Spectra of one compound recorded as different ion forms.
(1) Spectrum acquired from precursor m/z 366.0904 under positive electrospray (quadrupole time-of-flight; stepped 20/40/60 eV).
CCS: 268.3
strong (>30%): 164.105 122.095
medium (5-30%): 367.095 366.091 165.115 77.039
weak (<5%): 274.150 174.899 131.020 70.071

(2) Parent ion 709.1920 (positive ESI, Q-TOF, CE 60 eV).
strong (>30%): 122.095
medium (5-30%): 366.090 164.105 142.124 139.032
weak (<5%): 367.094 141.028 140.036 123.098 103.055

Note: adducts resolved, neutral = 343.1012 from 366.0904 as [M+Na]+, 343.1014 from 709.1920 as [2M+Na]+.
- Which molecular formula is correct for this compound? C16H22ClNO3S
- Which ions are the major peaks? from the [2M+Na]+ precursor, 366.090 C16H22ClNNaO3S+, 164.105 C8H15NNaO+, 142.124 C8H16NO+, 122.095 C6H13NNa+
- Structure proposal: C(C(=O)N1CCC(C)CC1)S(=O)(=O)C(C)c1ccc(Cl)cc1
